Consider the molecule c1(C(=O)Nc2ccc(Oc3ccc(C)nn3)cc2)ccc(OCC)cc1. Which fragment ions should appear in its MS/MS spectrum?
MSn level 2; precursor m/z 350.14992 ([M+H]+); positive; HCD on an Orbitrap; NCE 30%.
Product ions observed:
95.04888: 5%
121.02813: 10%
123.08011: 2%
149.05938: 100%
228.07647: 36%
240.10153: 6%
332.13870: 17%
350.14892: 38%
